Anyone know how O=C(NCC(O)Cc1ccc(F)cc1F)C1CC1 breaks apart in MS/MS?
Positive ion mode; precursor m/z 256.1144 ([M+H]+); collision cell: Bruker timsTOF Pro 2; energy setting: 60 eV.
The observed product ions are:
S, over 30%:
127.036 [C7H5F2+]
M, 5 to 30%:
101.020 107.030 133.045 [C9H6F+] 151.036 [C9H5F2+]
